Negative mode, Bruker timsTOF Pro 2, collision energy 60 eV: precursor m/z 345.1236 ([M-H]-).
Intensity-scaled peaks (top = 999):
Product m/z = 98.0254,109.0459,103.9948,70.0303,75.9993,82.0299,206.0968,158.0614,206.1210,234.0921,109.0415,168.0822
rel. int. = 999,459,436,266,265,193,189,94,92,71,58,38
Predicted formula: C16H18F4N2O2
Resolved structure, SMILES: O=C(NCCCc1cccc(F)c1)C1CC(=O)N(CC(F)(F)F)C1
Molecule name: N-[3-(3-fluorophenyl)propyl]-5-oxo-1-(2,2,2-trifluoroethyl)pyrrolidine-3-carboxamide
